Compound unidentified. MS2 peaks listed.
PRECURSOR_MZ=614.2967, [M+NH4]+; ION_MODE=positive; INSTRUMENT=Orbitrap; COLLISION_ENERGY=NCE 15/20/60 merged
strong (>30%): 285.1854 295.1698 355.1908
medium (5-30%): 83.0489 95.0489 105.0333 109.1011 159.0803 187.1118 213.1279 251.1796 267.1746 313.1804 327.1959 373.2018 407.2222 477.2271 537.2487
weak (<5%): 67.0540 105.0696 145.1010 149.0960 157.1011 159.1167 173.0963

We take [M+NH4]+, so the intact neutral weighs 614.2967 - 18.0338 = 596.2629 Da.
Against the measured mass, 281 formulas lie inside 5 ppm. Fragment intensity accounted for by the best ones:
C26H40N6O8S +0.1 ppm, 100%
C34H44O5S2 -0.2 ppm, 100%
C29H37ClN8O4 +0.4 ppm, 100%
C33H40O10 +1.2 ppm, 100%
Parsimony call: C33H40O10 (+1.2 ppm, RDBE 14) beats C34H44O5S2, which covers the fragments equally but needs more heteroatom kinds.
Sub-formulas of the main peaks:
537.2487 C31H37O8+, loss of C2H7NO2
477.2271 C29H33O6+, loss of C4H11NO4
373.2018 C22H29O5+, loss of C11H15NO5
355.1908 C22H27O4+, loss of C11H17NO6
159.0803 C11H11O+, loss of C22H33NO9
105.0333 C7H5O+, loss of C26H39NO9; benzoyl
83.0489 C5H7O+, loss of C28H37NO9
Observed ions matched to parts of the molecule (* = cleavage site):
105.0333 *C(=O)c1ccccc1
Result: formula C33H40O10, SMILES CC(=O)OC1C(C)=CC(=O)C(OC(C)=O)C(C)(C)C=CC(C)C(=O)C2(OC(C)=O)CC(C)C(OC(=O)c3ccccc3)C12
Class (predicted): Diterpenoids
